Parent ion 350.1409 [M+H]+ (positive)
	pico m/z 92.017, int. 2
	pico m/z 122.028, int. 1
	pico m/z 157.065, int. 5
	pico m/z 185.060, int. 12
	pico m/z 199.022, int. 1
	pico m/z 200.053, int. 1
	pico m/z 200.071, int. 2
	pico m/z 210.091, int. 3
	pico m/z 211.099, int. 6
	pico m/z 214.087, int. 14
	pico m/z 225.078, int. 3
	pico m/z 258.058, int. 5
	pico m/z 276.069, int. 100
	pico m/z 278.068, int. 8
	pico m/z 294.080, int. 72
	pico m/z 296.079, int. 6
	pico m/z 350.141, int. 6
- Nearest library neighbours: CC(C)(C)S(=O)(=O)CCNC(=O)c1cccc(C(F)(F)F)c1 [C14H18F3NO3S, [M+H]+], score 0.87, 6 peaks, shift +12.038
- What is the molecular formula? C18H23NO4S
- What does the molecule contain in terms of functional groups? amide, sulfone, benzene ring
- Translate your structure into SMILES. CC(C)(C)S(=O)(=O)CCNC(=O)COc1ccc2ccccc2c1
- Which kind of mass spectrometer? Bruker timsTOF Pro 2
- Energy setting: 20 eV
- Collision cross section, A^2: 186.5
